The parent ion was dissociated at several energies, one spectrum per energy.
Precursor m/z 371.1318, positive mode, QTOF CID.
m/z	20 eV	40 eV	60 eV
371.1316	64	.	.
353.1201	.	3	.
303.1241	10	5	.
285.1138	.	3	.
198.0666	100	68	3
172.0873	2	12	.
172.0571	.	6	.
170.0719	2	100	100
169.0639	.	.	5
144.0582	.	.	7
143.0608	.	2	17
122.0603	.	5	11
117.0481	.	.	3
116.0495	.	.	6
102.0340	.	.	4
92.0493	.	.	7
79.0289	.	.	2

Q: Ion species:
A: [M+H]+
Q: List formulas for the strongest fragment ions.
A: 303.1241 C18H15N4O+; 198.0666 C11H8N3O+; 172.0873 C10H10N3+; 122.0603 C7H8NO+
Q: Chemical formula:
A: C19H16F2N4O2
Q: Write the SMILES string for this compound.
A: c1c(Nc2ncccn2)cccc1C(=O)Nc1ccc(OC(F)F)c(C)c1
